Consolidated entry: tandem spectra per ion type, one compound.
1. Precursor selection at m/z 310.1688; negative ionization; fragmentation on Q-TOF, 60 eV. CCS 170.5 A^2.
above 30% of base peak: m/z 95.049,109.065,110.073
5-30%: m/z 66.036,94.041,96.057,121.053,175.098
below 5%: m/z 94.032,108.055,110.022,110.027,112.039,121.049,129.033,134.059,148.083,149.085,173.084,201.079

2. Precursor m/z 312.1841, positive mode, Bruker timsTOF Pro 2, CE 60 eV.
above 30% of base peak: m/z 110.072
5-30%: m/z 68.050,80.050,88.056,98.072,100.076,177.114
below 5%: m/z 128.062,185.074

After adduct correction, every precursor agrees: 311.1761 from 310.1688 as [M-H]-, 311.1768 from 312.1841 as [M+H]+.
1. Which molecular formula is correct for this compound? C14H22FN5O2
2. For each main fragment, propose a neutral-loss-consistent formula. from the [M+H]+ precursor, 110.072 C5H8N3+, 100.076 C5H10NO+, 98.072 C4H8N3+, 88.056 C4H7FN+, 68.050 C4H6N+
3. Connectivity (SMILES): CCc1nc(CN2CC(F)CC2C(=O)N2CCOCC2)n[nH]1
